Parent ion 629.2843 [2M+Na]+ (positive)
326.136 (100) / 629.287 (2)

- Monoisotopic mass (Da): 303.1471
- Assigned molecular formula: C17H21NO4
- Major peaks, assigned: 326.136 C17H21NNaO4+
- Which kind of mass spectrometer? Bruker timsTOF Pro 2
- Which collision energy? 20 eV
- CCS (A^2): 247.4
